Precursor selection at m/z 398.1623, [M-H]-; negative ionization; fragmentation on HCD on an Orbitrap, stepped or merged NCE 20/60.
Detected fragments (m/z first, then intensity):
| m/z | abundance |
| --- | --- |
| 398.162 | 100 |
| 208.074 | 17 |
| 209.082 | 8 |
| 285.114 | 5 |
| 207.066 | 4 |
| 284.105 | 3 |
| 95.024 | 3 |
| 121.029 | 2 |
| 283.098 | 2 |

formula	C23H21N5O2
smiles	n1ccn2c(Nc3cccc(C(=O)N4CCOCC4)c3)c(-c3ccccc3)nc2c1
name	N-[3-(MORPHOLINE-4-CARBONYL)PHENYL]-2-PHENYLIMIDAZO[1,2-A]PYRAZIN-3-AMINE
